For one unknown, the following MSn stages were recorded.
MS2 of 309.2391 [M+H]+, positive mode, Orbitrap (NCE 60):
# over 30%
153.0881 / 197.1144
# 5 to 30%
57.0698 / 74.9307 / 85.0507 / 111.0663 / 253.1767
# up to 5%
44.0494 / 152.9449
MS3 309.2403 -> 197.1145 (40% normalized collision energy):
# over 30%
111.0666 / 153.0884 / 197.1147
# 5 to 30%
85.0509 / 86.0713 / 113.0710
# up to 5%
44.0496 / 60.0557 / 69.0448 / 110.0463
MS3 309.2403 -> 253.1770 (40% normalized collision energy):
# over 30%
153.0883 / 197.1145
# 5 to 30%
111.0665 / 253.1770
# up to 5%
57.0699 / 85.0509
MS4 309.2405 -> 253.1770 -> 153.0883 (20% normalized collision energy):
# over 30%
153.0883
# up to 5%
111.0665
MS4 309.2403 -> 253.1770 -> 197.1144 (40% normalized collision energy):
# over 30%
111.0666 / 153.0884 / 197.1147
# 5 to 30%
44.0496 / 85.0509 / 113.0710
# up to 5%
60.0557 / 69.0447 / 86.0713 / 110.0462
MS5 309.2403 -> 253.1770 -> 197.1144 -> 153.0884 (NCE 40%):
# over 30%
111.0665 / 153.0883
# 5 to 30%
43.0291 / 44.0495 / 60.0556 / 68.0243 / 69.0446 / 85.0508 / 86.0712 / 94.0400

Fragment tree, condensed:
C15H29N6O+ -(C8H16)-> C7H13N6O+
C15H29N6O+ -(C4H8)-> C11H21N6O+ -(C4H8)-> C7H13N6O+ -(C2H4O)-> C5H9N6+
Question: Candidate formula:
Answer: C15H28N6O
Question: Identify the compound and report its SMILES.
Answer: C1CN(c2nc(NC(C)CC)nc(NC(C)(C)C)n2)CCO1
